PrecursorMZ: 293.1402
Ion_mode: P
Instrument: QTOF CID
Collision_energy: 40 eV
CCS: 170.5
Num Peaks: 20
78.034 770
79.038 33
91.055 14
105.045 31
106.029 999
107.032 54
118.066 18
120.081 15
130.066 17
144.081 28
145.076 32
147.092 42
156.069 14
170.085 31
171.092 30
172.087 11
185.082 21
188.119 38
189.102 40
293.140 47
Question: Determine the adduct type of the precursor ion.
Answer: [M+H]+
Question: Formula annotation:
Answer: C17H16N4O
Question: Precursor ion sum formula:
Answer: C17H17N4O+
Question: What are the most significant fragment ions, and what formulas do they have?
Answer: 188.119 C11H14N3+, 170.085 C11H10N2+, 106.029 C6H4NO+, 105.045 C6H5N2+, 78.034 C5H4N+
Question: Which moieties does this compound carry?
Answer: amide, benzene ring, pyridine, pyrazole
Question: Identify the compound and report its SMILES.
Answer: Cc1cc(NC(=O)c2cccnc2)n(-c2ccccc2C)n1
